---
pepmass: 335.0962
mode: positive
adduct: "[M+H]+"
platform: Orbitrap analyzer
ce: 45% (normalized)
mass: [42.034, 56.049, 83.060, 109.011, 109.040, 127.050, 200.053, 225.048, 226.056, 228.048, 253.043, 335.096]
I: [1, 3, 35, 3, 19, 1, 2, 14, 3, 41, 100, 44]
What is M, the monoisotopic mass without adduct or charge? 334.0888. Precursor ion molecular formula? C18H15N4OS+. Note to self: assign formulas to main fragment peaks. 253.043 C14H9N2OS+, 109.040 C5H5N2O+, 83.060 C4H7N2+. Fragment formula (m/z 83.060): C4H7N2+. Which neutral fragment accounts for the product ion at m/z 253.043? C4H6N2. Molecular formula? C18H14N4OS. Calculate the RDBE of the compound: 14. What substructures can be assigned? amide; benzene ring; pyrazole; thiazole. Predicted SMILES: Cn1nccc1C(=O)Nc1ccc(-c2nc3ccccc3s2)cc1.
